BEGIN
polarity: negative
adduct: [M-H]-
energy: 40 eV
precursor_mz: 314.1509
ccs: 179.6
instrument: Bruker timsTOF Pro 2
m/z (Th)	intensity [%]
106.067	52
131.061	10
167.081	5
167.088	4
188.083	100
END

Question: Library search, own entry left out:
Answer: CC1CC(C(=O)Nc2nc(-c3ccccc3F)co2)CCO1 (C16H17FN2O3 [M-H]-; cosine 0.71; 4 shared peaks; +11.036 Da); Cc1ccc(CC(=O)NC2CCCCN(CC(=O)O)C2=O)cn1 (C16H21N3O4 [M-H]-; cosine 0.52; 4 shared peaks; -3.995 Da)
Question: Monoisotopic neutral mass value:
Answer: 315.1583
Question: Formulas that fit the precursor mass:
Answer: C17H21N3O3 (-0.4 ppm), C9H23ClFN7O2 (-1.3 ppm), C10H26FN5OS2 (+6.0 ppm); 34 CHNOPSFCl formulas within 10 ppm
Question: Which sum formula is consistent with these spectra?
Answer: C17H21N3O3
Question: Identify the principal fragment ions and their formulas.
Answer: 188.083 C10H10N3O-, 131.061 C8H7N2-, 106.067 C7H8N-
Question: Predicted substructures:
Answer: amide; alcohol; benzene ring
Question: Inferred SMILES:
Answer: Cc1ccc(NC(=O)Cc2noc(CC3(O)CCCC3)n2)cc1
Question: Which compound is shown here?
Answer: 2-{5-[(1-hydroxycyclopentyl)methyl]-1,2,4-oxadiazol-3-yl}-N-(4-methylphenyl)acetamide
